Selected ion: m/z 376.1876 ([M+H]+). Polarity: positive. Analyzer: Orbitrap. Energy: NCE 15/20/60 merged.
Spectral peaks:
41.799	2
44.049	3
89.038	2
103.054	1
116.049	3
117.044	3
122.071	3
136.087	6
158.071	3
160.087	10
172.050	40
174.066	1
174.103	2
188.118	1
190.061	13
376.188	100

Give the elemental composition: C20H21N7O. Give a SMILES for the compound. Cc1ccnc(N2CC3CN(C(=O)c4cnn(-c5ccccc5)n4)CC3C2)n1.
